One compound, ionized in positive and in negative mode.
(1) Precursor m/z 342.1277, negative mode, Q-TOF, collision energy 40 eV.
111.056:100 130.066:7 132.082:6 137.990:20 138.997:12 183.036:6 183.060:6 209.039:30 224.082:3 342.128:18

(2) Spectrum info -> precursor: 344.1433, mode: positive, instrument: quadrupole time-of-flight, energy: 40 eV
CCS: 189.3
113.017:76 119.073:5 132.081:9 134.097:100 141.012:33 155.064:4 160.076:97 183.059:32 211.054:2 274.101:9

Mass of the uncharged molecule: 343.1350 from 342.1277 as [M-H]-; 343.1360 from 344.1433 as [M+H]+.
FORMULA: C18H21N3O2S
FRAGMENTS: from the [M-H]- precursor, 209.039 C9H9N2O2S-; 138.997 C5H3N2OS-; 137.990 C5H2N2OS-; 132.082 C9H10N-; 130.066 C9H8N-
SMILES: Cc1cccc2c1CCN2C(=O)Cc1csc(NC(=O)C(C)C)n1
